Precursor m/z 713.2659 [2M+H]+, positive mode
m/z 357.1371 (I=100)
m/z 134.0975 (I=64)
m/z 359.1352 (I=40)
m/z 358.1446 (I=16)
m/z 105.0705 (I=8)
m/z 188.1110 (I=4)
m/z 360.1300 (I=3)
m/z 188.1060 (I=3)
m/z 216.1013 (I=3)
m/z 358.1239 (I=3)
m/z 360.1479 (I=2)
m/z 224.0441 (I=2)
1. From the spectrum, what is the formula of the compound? C20H21ClN2O2
2. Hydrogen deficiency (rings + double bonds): 11
3. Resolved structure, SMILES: Cc1c(Cl)cccc1NC(=O)C1CC(=O)N(CCc2ccccc2)C1
4. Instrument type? Bruker timsTOF Pro 2
5. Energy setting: 40 eV
6. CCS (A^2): 258.2
